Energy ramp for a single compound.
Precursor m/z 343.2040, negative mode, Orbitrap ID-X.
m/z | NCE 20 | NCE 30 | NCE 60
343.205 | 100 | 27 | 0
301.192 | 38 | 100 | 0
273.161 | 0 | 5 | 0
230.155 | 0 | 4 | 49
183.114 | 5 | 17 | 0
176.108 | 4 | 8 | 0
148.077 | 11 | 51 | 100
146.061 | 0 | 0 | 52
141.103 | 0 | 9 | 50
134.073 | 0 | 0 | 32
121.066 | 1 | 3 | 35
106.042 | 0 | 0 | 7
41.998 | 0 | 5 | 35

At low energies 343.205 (C20H27N2O3-) dominates the spectrum; 148.077 (C9H10NO-) does so at high energies.
{"adduct": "[M-H]-", "fragments": "301.192 C18H25N2O2-; 230.155 C15H20NO-; 183.114 C9H15N2O2-; 148.077 C9H10NO-; 146.061 C9H8NO-; 141.103 C7H13N2O-; 134.073 C9H10O-; 121.066 C8H9O-", "formula": "C20H28N2O3", "smiles": "CCc1cccc2c1OCCC2NC(=O)C1(NC(C)=O)CCCCC1"}
